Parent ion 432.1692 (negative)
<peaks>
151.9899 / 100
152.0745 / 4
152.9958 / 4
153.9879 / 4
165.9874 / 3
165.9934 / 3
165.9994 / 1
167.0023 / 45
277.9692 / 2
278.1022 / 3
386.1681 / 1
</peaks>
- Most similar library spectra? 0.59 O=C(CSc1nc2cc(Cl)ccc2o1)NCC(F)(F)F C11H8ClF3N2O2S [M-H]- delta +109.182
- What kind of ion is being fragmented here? [M+HCOO]-
- Monoisotopic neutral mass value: 387.1714
- Which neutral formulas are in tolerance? C21H26ClN3O2 (-0.9 ppm), C11H26FN7O5S (+2.5 ppm), C14H31ClN3O5P (+5.2 ppm), C19H22F5N3 (-6.2 ppm); 78 CHNOPSFCl formulas within 10 ppm
- What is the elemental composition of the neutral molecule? C21H26ClN3O2
- SMILES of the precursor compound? O=C(NCC(C1CC1)C1CC1)C1CCN(c2noc3ccc(Cl)cc23)CC1
- Which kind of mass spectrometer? Bruker timsTOF Pro 2
- CE: 40 eV
- Collision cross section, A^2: 211.8
